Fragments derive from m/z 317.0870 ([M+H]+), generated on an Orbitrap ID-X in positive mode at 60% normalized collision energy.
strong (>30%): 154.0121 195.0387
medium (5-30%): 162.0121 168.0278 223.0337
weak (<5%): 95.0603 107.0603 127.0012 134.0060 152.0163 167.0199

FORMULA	C15H13FN4OS
GROUPS	amide, aniline nitrogen, benzene ring, pyridine, thiazole, aryl fluoride
SMILES	CN(CC(=O)Nc1cccnc1)c1nc2c(F)cccc2s1
